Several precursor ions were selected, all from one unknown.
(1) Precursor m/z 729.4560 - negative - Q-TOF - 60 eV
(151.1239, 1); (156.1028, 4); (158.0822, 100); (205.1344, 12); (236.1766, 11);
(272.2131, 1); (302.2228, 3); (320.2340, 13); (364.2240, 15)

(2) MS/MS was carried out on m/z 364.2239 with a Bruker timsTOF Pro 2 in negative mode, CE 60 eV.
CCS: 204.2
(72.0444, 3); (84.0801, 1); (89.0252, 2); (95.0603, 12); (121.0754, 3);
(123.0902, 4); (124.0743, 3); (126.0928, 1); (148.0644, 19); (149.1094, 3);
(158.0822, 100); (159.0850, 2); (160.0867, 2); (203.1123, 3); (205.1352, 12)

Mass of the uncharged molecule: 365.2316 from 729.4560 as [2M-H]-; 365.2312 from 364.2239 as [M-H]-.
{"formula": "C19H31N3O4", "fragments": "from the [2M-H]- precursor, 364.2240 C19H30N3O4-; 320.2340 C18H30N3O2-; 236.1766 C13H22N3O-; 205.1344 C12H17N2O-; 158.0822 C7H12NO3-", "smiles": "O=C(CCc1c(C)nn(CC(C)C)c1C)N(CC(=O)O)C1CCOCC1"}
